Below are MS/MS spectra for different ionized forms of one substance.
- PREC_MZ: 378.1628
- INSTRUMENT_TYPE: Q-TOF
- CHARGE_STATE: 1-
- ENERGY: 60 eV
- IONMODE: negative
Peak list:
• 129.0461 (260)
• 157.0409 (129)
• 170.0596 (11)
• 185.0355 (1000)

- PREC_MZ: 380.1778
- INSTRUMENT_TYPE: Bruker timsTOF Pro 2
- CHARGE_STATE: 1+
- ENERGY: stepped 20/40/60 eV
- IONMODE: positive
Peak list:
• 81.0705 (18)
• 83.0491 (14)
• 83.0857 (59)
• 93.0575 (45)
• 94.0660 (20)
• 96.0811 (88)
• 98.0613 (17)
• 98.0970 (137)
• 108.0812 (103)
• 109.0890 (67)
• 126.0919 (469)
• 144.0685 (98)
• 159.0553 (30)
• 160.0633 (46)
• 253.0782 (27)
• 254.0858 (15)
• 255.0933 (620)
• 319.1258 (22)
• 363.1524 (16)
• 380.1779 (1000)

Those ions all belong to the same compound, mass 379.1701 from 378.1628 as [M-H]-; 379.1705 from 380.1778 as [M+H]+.
Q: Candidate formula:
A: C22H22FN3O2
Q: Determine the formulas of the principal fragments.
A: from the [M-H]- precursor, 185.0355 C10H5N2O2-, 157.0409 C9H5N2O-, 129.0461 C8H5N2-
Q: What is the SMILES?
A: CC1CC(C(=O)Nc2ccc(Oc3ccc(F)cc3)c3ccncc23)CCN1
